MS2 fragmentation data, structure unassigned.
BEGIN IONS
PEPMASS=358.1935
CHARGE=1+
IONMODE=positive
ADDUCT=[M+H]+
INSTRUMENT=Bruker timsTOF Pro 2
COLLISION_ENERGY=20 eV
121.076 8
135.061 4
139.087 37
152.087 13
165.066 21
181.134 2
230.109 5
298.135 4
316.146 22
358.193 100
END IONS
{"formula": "C20H24FN3O2", "smiles": "CC(C)n1nccc1C1OCCC1C(=O)NC1CC1c1ccccc1F"}
